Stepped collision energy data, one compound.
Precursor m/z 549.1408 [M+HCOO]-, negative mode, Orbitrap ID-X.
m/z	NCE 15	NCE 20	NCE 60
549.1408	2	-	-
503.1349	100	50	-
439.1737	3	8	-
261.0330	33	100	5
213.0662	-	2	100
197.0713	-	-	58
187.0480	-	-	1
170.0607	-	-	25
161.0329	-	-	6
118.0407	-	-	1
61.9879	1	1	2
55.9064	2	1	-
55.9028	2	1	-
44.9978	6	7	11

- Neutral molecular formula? C24H23F3N4O3S
- 2D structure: NC(=O)c1cc(-c2ccc(S(=O)(=O)C3CCC(Nc4ccc(C(F)(F)F)cn4)CC3)cc2)ccn1
- What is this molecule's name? CCR6 inhibitor 1
